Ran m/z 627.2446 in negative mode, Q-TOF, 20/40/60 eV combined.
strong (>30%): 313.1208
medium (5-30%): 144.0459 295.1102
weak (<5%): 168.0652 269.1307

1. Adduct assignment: [2M-H]-
2. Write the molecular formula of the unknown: C17H18N2O4
3. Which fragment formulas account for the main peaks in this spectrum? 313.1208 C17H17N2O4-, 295.1102 C17H15N2O3-, 144.0459 C9H6NO-
4. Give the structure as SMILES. O=C(NC1CCCC(C(=O)O)C1)c1cc2ccccc2c(=O)[nH]1
